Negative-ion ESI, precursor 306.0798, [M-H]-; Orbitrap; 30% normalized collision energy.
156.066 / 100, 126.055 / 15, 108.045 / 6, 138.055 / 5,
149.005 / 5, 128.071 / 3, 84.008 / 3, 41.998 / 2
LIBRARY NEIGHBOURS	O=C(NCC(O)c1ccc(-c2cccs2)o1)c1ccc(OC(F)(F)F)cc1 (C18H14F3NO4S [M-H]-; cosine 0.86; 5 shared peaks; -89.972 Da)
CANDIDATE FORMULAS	C10H18ClN5O2S (+0.3 ppm), C10H15ClF5N3 (-1.3 ppm), C10H17F4NO3S (+1.8 ppm), C15H17NO4S (-2.5 ppm), C19H9N5 (+4.2 ppm); 24 CHNOPSFCl formulas within 5 ppm
FORMULA	C15H17NO4S
FRAGMENTS	156.066 C7H10NO3-; 126.055 C6H8NO2-; 108.045 C6H6NO-
SMILES	O=C(NCC(O)c1ccc(-c2cccs2)o1)C1CCOC1
